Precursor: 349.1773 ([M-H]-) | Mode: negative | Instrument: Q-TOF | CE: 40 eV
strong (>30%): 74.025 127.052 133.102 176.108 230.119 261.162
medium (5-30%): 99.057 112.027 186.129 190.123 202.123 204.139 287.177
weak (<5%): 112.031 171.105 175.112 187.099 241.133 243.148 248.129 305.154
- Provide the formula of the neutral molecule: C18H26N2O5
- Name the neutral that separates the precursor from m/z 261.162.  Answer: C3H4O3
- Degree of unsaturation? 7
- Moieties: carboxylic acid; amide; alcohol; benzene ring
- Predicted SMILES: CC(NC(=O)c1ccc(C(C)(C)C)cc1)C(=O)NC(C(=O)O)C(C)O
- Name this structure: 2-[(2S)-2-[(4-tert-butylphenyl)formamido]propanamido]-3-hydroxybutanoic acid
